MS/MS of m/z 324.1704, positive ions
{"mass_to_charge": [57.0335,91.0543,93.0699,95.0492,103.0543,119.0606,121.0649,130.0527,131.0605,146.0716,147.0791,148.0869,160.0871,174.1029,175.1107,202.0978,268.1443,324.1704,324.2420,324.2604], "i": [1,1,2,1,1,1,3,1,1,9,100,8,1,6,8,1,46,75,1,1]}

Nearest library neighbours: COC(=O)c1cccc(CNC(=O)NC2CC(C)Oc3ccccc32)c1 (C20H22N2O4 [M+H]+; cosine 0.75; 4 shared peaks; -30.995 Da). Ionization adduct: [M+H]+. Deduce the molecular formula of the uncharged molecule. C19H21N3O2. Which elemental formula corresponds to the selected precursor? C19H22N3O2+. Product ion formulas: 268.1443 C16H18N3O+, 174.1029 C10H12N3+, 148.0869 C8H10N3+, 147.0791 C8H9N3+, 146.0716 C8H8N3+. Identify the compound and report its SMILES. CCC(=O)N=c1n(C)c2ccccc2n1CCOc1ccccc1. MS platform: Orbitrap ID-X. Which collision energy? NCE 20/45/60 merged.
